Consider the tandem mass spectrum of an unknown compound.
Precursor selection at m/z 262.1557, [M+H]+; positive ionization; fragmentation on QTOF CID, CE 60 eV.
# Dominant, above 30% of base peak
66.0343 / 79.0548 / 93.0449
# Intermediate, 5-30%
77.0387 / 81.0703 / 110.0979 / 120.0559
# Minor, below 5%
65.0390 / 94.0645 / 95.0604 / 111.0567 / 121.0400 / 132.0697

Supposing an [M+H]+ ion, M works out to 262.1557 - 1.0073 = 261.1484 Da.
Formula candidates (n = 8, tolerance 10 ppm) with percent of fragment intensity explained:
C7H19N9S 0.0 ppm, 92%
C14H19N3O2 +2.7 ppm, 100%
C7H16FN9O +8.6 ppm, 91%
Formula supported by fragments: C14H19N3O2, +2.7 ppm, RDBE 7.
Fragment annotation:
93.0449 C5H5N2+, loss of C9H15NO2
81.0703 C6H9+, loss of C8H11N3O2
79.0548 C6H7+, loss of C8H13N3O2
77.0387 C6H5+, loss of C8H15N3O2
66.0343 C4H4N+, loss of C10H16N2O2
Q: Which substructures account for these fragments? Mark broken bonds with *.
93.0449 *c1cnc(C)cn1
81.0703 *CC1(*)CCCC1
79.0548 *CC1(*)CCCC1
Candidate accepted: Cc1cnc(C(=O)N2CCOC3(CCCC3)C2)cn1, C14H19N3O2.
Other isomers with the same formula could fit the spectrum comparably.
